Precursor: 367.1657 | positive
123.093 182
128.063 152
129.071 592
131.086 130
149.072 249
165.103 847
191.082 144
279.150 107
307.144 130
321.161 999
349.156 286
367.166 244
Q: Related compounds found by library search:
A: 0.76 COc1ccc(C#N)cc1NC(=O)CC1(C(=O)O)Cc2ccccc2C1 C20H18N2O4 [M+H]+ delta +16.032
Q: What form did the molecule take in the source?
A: [M+H]+
Q: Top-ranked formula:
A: C21H22N2O4
Q: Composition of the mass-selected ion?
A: C21H23N2O4+
Q: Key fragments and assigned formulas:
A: 349.156 C21H21N2O3+, 321.161 C20H21N2O2+, 165.103 C9H13N2O+, 149.072 C8H9N2O+, 129.071 C10H9+
Q: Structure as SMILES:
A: CC(=O)N(C)c1cccc(NC(=O)CC2(C(=O)O)Cc3ccccc3C2)c1
Q: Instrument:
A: Bruker timsTOF Pro 2
Q: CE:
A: stepped 20/40/60 eV
Q: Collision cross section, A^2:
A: 196.6
